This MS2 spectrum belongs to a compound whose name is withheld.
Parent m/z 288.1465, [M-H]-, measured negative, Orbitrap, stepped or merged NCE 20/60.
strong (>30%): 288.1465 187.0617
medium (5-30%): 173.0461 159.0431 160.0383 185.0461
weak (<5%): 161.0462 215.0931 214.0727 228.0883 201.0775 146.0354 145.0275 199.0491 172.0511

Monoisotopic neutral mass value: 289.1539
Base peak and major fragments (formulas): 187.0617 C9H7N4O-; 173.0461 C8H5N4O-; 159.0431 C8H5N3O-
Which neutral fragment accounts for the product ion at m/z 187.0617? C5H11NO
Elemental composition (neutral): C14H19N5O2
Unsaturation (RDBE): 8
Predicted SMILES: COCCN1CCN(c2nccc3c(=O)[nH]cnc23)CC1
